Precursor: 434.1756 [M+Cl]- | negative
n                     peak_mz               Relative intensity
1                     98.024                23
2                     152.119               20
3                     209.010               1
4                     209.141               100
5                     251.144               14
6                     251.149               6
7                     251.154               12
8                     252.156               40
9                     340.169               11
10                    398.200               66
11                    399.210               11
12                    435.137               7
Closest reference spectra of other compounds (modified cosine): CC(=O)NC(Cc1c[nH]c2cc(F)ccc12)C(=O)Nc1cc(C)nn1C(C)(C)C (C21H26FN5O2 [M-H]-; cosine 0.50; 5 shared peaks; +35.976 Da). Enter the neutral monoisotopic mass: 399.2071. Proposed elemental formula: C21H26FN5O2. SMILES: CC(=O)NC(Cc1c[nH]c2cc(F)ccc12)C(=O)Nc1cc(CC(C)(C)C)[nH]n1. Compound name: N-[3-(2,2-dimethylpropyl)-1H-pyrazol-5-yl]-2-acetamido-3-(6-fluoro-1H-indol-3-yl)propanamide. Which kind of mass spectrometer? Bruker timsTOF Pro 2. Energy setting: stepped 20/40/60 eV. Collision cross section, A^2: 210.3.
